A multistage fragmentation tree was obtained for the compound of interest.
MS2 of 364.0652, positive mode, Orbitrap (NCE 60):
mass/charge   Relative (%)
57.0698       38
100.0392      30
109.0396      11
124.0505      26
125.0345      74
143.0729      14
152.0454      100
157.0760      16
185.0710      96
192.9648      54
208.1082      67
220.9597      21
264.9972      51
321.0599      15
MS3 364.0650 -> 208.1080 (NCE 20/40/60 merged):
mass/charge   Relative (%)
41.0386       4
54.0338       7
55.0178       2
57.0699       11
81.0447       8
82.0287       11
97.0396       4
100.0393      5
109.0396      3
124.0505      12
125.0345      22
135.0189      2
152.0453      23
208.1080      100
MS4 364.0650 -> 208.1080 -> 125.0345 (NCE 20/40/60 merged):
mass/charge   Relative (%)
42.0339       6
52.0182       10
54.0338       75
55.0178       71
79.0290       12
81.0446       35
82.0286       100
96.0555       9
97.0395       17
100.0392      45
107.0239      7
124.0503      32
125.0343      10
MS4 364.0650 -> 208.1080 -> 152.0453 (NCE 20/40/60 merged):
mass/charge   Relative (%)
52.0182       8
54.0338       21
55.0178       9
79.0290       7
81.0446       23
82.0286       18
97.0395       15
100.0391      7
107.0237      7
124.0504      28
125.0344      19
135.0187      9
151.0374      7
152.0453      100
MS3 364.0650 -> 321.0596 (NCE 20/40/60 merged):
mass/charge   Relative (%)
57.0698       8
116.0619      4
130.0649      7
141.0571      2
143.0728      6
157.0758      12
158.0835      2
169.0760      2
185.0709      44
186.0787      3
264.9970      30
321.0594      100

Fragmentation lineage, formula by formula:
C16H19BrN3O2+ -(C6H5Br)-> C10H14N3O2+ -(C5H9N)-> C5H5N2O2+
C16H19BrN3O2+ -(C6H5Br)-> C10H14N3O2+ -(C4H8)-> C6H6N3O2+
C16H19BrN3O2+ -(CHNO)-> C15H18BrN2O+
Adduct	[M+H]+
Formula	C16H18BrN3O2
Smiles	CC(C)CN1CC2=C(C1=O)C(c1ccc(Br)cc1)NC(=O)N2
